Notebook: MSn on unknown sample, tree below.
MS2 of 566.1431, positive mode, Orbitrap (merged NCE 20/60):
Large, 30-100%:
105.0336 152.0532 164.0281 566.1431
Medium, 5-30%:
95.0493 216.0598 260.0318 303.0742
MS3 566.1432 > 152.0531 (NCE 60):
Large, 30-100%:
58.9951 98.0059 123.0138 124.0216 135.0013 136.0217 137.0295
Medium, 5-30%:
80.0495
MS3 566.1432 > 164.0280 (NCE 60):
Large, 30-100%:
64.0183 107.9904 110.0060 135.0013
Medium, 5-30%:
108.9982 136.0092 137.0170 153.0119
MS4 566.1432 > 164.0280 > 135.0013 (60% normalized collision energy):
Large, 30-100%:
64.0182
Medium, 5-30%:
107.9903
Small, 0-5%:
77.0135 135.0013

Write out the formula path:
C29H24N7O2S2+ -(C21H14N6O2S)-> C8H10NS+
C29H24N7O2S2+ -(C22H18N4O2S)-> C7H6N3S+ -(CH3N)-> C6H3N2S+
ADDUCT	[M+H]+
FORMULA	C29H23N7O2S2
SMILES	O=C(c1ccccc1)c1ccc2nc(NC(=O)c3csc(C4CCN(c5ncnc6ccsc56)CC4)n3)[nH]c2c1
